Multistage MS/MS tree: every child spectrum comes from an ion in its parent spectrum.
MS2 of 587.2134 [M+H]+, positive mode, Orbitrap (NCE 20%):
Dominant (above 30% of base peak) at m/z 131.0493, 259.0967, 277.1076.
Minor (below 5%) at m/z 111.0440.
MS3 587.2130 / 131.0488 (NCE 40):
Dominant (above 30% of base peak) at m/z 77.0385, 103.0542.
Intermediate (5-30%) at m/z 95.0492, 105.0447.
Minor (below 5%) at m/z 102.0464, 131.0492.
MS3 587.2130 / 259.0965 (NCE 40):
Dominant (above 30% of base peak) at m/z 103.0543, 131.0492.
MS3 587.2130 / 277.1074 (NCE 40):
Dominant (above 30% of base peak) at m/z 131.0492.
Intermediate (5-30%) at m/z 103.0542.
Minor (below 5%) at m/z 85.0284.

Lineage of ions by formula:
C30H35O12+, minus C21H28O11 gives C9H7O+
C30H35O12+, minus C15H20O8 gives C15H15O4+
C30H35O12+, minus C15H18O7 gives C15H17O5+
Question: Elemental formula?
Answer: C30H34O12
Question: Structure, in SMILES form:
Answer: c1ccccc1C=CC(=O)OC1OC(COC2OC(C)C(O)C(O)C2OC(=O)C=Cc2ccccc2)C(O)C(O)C1O
